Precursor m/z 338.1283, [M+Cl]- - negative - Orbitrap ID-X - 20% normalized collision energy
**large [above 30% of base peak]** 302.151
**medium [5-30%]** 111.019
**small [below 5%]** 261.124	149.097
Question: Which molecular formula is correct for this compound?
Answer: C16H21N3O3
Question: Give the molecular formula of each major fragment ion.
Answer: 302.151 C16H20N3O3-, 111.019 C4H3N2O2-
Question: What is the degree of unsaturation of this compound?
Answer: 8
Question: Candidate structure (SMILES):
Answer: c1cc(OC(C)C(=O)Nc2nonc2C)ccc1C(C)(C)C
Question: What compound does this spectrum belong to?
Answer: 2-(4-tert-butylphenoxy)-N-(4-methyl-1,2,5-oxadiazol-3-yl)propanamide
